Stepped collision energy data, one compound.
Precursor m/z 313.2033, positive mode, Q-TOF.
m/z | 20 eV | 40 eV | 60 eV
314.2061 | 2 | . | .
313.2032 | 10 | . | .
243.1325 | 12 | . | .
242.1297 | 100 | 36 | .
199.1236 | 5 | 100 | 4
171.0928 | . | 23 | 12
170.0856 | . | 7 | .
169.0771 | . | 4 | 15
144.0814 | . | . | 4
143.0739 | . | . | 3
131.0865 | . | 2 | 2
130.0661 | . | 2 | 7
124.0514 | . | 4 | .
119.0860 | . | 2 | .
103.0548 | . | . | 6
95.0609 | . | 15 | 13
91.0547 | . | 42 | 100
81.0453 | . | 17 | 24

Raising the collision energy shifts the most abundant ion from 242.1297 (C14H16N3O+) to 91.0547 (C7H7+).
1. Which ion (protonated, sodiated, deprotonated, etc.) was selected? [M+H]+
2. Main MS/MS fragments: 242.1297 C14H16N3O+, 199.1236 C13H15N2+, 95.0609 C5H7N2+, 91.0547 C7H7+, 81.0453 C4H5N2+
3. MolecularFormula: C18H24N4O
4. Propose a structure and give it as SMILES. CN(C(=O)NCc1nccn1CCCc1ccccc1)C1CC1
